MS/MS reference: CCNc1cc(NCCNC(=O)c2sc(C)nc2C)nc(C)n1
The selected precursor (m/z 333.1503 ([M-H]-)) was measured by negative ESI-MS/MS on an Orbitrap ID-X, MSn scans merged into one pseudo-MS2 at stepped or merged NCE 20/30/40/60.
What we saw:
MAJOR, >30%: 41.9981 70.9957 220.1202
MODERATE, 5-30%: 112.0221 333.1515
